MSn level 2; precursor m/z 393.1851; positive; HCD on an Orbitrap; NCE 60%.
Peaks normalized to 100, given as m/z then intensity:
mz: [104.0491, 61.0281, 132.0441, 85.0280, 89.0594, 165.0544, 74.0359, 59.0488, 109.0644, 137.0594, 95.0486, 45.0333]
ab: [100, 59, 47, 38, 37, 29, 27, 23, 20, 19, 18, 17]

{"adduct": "[M+NH4]+", "formula": "C16H25NO9", "fragments": "165.0544 C9H9O3+; 132.0441 C8H6NO+; 104.0491 C7H6N+; 89.0594 C4H9O2+; 85.0280 C4H5O2+; 74.0359 C3H6O2+; 61.0281 C2H5O2+; 59.0488 C3H7O+", "class": "Organooxygen compounds", "name": "Simmondsin", "smiles": "COC1CC(OC2OC(CO)C(O)C(O)C2O)C(=CC#N)C(O)C1OC", "reported_from": "Simmondsia chinensis"}
